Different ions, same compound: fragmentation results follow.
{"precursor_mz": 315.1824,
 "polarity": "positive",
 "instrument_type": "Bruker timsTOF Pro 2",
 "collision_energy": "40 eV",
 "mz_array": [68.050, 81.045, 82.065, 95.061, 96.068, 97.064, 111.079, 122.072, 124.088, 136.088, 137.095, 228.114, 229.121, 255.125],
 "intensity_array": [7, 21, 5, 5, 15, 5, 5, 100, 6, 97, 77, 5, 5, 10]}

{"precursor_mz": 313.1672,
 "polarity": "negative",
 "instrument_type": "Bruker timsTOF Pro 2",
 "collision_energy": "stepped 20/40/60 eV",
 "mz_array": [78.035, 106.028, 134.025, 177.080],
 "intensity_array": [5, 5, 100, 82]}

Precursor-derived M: 314.1751 from 315.1824 as [M+H]+; 314.1745 from 313.1672 as [M-H]-.
{"formula": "C17H22N4O2", "fragments": "from the [M+H]+ precursor, 255.125 C14H15N4O+, 136.088 C7H10N3+, 122.072 C6H8N3+, 81.045 C4H5N2+, 68.050 C4H6N+", "smiles": "c1(OCc2nnc(C3CC3)n2C)ccc(NC(=O)C(C)C)cc1"}
